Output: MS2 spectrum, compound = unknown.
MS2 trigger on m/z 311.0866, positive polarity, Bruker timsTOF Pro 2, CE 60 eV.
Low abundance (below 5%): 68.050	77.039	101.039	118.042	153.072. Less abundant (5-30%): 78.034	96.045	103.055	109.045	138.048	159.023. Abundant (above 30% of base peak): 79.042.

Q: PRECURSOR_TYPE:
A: [M+H]+
Q: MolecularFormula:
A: C14H15FN2O3S
Q: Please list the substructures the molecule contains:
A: methoxy; sulfonamide; benzene ring; pyridine; aryl fluoride
Q: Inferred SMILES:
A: COc1ccc(C(C)NS(=O)(=O)c2cccnc2)cc1F
